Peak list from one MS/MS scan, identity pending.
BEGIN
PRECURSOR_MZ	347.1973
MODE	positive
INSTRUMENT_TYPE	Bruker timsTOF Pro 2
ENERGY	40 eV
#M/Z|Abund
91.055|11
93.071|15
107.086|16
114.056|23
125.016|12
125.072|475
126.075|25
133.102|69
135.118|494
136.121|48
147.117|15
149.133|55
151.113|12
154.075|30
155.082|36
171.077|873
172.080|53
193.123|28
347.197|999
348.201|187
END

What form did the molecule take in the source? [M+H]+. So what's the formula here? C19H26N2O4. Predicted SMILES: Cn1c(COC(=O)CC23CC4CC(CC(C4)C2)C3)cc(=O)n(C)c1=O.
